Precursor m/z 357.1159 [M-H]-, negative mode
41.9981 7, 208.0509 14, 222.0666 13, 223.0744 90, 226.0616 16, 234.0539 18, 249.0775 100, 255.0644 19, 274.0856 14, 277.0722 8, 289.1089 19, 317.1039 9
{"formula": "C18H16F2N4O2", "fragments": "289.1089 C17H13N4O-, 249.0775 C14H9N4O-, 223.0744 C13H9N3O-, 222.0666 C13H8N3O-, 208.0509 C12H6N3O-", "rdbe": "12", "groups": "amide; benzene ring; pyridine; imidazole", "name": "N-[1-(difluoromethyl)cyclopropyl]-3-{1-methyl-2-oxo-1H,2H,3H-imidazo[4,5-b]pyridin-6-yl}benzamide", "smiles": "c1(C(=O)NC2(C(F)F)CC2)cccc(-c2cnc3[nH]c(=O)n(C)c3c2)c1", "instrument": "Orbitrap ID-X", "collision_energy": "NCE 60%"}
